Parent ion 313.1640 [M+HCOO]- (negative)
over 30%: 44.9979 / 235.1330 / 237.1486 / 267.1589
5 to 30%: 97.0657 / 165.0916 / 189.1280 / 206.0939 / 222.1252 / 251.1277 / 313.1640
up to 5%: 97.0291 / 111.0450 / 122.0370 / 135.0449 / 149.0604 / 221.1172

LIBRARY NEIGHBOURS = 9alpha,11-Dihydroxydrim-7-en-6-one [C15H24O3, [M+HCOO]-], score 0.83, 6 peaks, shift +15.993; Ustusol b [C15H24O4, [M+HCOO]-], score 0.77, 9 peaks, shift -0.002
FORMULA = C15H24O4
PRECURSOR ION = C16H25O6-
FRAGMENTS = 267.1589 C15H23O4-; 237.1486 C14H21O3-; 235.1330 C14H19O3-
NEUTRAL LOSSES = CH2O2 (formic acid from the adduct) to 267.1589
RDBE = 4
CLASS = Organooxygen compounds / Carbonyl compounds
SMILES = CC1=CC(=O)C2C(C)(C)C(O)CCC2(C)C1(O)CO
NAME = Ustusol a
MAIN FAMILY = Trichocomaceae
INSTRUMENT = Orbitrap ID-X
COLLISION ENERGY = NCE 15/20/60 merged
